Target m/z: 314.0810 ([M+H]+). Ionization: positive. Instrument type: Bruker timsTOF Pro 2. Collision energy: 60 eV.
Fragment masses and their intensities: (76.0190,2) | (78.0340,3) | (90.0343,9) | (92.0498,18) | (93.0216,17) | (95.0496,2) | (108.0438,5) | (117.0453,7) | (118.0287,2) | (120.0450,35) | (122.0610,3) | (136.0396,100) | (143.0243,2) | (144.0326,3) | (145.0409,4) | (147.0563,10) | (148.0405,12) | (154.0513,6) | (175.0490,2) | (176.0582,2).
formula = C12H15N3O5S
name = methyl 1-{[(2S)-2-hydroxypropyl]sulfamoyl}imidazo[1,5-a]pyridine-6-carboxylate
smiles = COC(=O)c1ccc2c(S(=O)(=O)NCC(C)O)ncn2c1
